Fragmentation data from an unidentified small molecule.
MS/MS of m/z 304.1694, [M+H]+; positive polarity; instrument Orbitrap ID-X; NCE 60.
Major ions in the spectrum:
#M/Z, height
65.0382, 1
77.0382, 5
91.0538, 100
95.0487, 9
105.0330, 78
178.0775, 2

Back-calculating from [M+H]+, 304.1694 - 1.0073 yields a neutral mass of 303.1621 Da.
How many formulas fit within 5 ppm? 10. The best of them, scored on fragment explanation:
C21H21NO -0.6 ppm, 100%
C11H19F2N7O +0.7 ppm, 99%
C13H25N3O3S +1.5 ppm, 60%
C18H22FNO2 -4.4 ppm, 99%
C14H18FN7 +4.5 ppm, 55%
Parsimony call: C21H21NO (-0.6 ppm, RDBE 12) beats C11H19F2N7O, which covers the fragments equally but needs more heteroatom kinds.
Interpreting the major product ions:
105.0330 C7H5O+, loss of C14H17N
91.0538 C7H7+, loss of C14H15NO; benzyl/tropylium
77.0382 C6H5+, loss of C15H17NO; phenyl
Fragment-to-structure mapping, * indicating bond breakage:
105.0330 *C(O)c1ccccc1
91.0538 *Cc1ccccc1
Confirmed: OC(c1ccccc1)C(NCc1ccccc1)c1ccccc1 (C21H21NO).
